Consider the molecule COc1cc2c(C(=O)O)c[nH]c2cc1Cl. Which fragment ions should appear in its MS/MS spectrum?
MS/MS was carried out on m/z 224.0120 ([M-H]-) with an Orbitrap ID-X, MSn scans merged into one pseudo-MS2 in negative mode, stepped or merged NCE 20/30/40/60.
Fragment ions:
over 30% at m/z 164.9983 [C8H4ClNO-], 208.9880 [C9H4ClNO3-].
5 to 30% at m/z 180.0216 [C9H7ClNO-], 224.0112 [C10H7ClNO3-].
up to 5% at m/z 129.0218 [C8H3NO-].
